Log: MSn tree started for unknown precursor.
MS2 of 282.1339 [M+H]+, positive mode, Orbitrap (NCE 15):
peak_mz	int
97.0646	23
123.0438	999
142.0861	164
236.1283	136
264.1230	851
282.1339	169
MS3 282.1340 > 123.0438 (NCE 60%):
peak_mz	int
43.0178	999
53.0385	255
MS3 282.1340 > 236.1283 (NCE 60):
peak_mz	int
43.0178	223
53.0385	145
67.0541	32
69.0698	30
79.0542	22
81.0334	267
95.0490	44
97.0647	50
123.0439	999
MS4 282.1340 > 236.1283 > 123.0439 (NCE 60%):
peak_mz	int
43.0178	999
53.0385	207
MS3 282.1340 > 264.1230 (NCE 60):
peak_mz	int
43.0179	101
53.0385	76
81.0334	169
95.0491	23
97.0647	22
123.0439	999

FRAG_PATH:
C14H20NO5+ -(C7H13NO3)-> C7H7O2+
C14H20NO5+ -(CH2O2)-> C13H18NO3+ -(C6H11NO)-> C7H7O2+
C14H20NO5+ -(H2O)-> C14H18NO4+
Elemental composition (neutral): C14H19NO5. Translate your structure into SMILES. Cc1cc(C(=O)NCC2(C(=O)O)CCOCC2)c(C)o1.
